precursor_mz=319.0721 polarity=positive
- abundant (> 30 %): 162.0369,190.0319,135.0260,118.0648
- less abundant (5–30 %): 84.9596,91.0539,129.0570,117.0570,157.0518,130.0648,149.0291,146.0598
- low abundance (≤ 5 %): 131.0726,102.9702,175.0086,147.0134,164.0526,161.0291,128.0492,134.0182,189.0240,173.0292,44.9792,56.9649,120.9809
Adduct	[M+H]+
Neutral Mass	318.0650
Candidate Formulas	C13H13F3N2O2S (-0.5 ppm), C15H11FN2O5 (-1.2 ppm), C18H10N2O4 (+2.4 ppm), C16H15O5P (-2.8 ppm); 39 CHNOPSFCl formulas within 5 ppm
Formula	C13H13F3N2O2S
Smiles	Cc1ccc(-c2c[nH]cc2C(=O)NCC(O)C(F)(F)F)s1
Instrument	Orbitrap ID-X
Collision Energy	NCE 60
